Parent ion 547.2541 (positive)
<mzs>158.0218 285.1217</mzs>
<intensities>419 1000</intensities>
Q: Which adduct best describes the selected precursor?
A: [2M+Na]+
Q: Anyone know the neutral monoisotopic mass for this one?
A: 262.1317
Q: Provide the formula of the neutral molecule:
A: C14H18N2O3
Q: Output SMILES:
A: C1CC2OCCN(C(=O)c3ccc(C)[nH]c3=O)C2C1
Q: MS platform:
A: Bruker timsTOF Pro 2
Q: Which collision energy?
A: 20/40/60 eV combined
Q: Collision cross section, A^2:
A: 234.2
